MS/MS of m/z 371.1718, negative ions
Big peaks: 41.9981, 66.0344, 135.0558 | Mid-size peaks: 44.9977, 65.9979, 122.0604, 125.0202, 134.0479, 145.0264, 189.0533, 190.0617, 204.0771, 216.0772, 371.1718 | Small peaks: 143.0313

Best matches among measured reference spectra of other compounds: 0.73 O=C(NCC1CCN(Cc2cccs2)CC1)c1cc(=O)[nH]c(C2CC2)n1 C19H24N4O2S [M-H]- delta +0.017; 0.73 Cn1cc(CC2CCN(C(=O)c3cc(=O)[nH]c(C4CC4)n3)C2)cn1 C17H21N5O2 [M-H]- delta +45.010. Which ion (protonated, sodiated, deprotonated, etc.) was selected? [M-H]-. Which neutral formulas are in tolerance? C17H32ClF2O2P (-1.5 ppm), C19H24N4O4 (-1.8 ppm), C13H33N4O2PS2 (+2.2 ppm), C11H26ClFN8O3 (-2.6 ppm), C19H30ClFN2S (-3.1 ppm); 36 CHNOPSFCl formulas within 5 ppm. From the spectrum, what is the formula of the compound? C19H24N4O4. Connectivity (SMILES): O=C(c1cc(=O)[nH]c(C2CC2)n1)N1CC2COCC2(C(=O)N2CCCC2)C1. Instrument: Orbitrap ID-X. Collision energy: NCE 60%.
